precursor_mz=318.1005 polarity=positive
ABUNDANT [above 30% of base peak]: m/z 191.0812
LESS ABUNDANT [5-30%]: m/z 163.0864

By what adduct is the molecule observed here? [M+H]+. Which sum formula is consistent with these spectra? C16H16ClN3O2. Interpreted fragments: 191.0812 C10H11N2O2+, 163.0864 C9H11N2O+. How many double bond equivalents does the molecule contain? 10. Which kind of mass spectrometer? Orbitrap ID-X. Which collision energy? NCE 15.
